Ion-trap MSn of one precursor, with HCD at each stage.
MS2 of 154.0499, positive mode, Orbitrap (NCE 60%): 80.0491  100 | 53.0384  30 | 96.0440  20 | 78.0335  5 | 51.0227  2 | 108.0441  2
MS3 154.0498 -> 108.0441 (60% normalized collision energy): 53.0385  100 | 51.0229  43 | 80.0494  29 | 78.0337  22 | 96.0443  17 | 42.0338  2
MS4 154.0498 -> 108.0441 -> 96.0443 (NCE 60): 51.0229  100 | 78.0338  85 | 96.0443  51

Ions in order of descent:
C7H8NO3+ -(CH2O2)-> C6H6NO+ -(C)-> C5H6NO+
Adduct: [M+H]+
Formula: C7H7NO3
Smiles: O=C(O)Cn1ccccc1=O
